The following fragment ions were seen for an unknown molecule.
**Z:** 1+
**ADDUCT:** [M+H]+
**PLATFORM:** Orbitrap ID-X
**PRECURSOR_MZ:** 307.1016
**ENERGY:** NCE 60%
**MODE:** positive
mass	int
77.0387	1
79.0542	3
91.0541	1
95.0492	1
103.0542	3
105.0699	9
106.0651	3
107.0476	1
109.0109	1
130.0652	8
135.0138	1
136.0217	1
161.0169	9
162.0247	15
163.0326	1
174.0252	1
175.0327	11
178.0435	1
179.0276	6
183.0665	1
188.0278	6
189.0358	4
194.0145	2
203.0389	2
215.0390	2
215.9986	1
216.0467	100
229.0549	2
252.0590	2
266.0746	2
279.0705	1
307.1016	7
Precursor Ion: C17H15N4S+
Formula: C17H14N4S
Rdbe: 13
Smiles: c1ccc(CCc2nc3nccc(-c4ccsc4)n3n2)cc1
Name: EiM08-30574
